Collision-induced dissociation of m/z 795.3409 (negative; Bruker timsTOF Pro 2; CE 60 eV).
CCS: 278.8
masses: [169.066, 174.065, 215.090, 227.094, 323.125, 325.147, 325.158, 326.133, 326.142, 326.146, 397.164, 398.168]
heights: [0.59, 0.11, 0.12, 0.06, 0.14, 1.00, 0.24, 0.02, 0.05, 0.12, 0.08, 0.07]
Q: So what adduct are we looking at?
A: [2M-H]-
Q: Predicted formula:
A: C24H22N4O2
Q: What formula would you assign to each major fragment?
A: 325.147 C21H17N4-, 227.094 C12H11N4O-, 169.066 C12H9O-
Q: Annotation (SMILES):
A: CC(Oc1ccc(-c2ccccc2)cc1)C(=O)Nc1cccc(-c2nncn2C)c1
